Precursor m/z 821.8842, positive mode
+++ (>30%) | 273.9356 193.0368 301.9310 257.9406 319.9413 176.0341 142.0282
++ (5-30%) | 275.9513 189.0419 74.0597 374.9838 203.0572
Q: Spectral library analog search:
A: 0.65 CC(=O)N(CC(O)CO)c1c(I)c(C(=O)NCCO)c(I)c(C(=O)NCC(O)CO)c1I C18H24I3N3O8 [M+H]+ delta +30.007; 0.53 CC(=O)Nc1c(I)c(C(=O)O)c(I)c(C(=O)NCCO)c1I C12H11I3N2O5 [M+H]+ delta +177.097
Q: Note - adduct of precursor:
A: [M+H]+
Q: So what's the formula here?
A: C19H26I3N3O9
Q: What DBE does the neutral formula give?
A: 7
Q: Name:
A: iohexol
Q: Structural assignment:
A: CC(=O)N(CC(O)CO)c1c(I)c(C(=O)NCC(O)CO)c(I)c(C(=O)NCC(O)CO)c1I
Q: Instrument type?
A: Orbitrap ID-X
Q: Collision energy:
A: stepped or merged NCE 15/20/60
